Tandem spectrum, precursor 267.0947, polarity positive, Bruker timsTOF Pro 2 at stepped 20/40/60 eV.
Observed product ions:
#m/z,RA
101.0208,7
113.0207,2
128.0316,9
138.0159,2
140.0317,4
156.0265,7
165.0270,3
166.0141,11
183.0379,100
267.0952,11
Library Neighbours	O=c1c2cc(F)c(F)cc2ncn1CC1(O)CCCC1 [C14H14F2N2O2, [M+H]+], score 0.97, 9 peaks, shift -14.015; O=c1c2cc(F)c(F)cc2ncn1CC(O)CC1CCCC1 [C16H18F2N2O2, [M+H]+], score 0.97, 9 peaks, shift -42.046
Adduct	[M+H]+
Candidate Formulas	C6H12F2N8S (+0.2 ppm), C8H15F5N2S (-0.7 ppm), C13H12F2N2O2 (+2.8 ppm), C7H14F4N2O4 (-5.8 ppm), C10H16F2N2O2S (-9.9 ppm); 25 CHNOPSFCl formulas within 10 ppm
Formula	C13H12F2N2O2
Smiles	O=c1c2cc(F)c(F)cc2ncn1CC1(O)CCC1
